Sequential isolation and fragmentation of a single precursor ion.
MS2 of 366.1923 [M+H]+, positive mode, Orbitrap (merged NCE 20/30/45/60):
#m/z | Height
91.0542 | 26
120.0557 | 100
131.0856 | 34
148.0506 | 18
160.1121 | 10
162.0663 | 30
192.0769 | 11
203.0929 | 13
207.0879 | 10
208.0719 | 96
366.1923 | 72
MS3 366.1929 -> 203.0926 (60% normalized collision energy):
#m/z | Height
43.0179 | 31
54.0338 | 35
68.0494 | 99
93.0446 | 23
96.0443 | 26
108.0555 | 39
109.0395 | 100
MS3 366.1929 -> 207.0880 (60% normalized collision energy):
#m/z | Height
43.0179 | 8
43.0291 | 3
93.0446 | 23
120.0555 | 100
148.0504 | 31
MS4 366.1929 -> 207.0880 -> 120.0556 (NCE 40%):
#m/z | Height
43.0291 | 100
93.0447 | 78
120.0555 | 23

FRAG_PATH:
C20H24N5O2+ -(C10H13NO)-> C10H11N4O+
C20H24N5O2+ -(C11H13N)-> C9H11N4O2+ -(C3H5NO2)-> C6H6N3+
Which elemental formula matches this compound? C20H23N5O2
Putative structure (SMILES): Cc1oc(-c2cnn(C)c2)nc1C(=O)N1CC(CN)C(c2ccccc2)C1
